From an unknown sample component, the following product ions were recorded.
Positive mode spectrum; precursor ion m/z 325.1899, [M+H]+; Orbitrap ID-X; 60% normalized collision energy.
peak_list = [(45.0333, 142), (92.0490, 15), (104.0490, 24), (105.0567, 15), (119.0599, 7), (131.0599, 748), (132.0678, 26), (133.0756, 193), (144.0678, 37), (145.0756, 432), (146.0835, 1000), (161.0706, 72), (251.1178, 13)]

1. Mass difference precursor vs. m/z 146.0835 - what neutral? C11H15O2
2. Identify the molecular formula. C20H24N2O2
3. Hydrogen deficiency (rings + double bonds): 10
4. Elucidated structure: c1cc(C)cc(OCc2nc3ccccc3n2COC)c1C(C)C
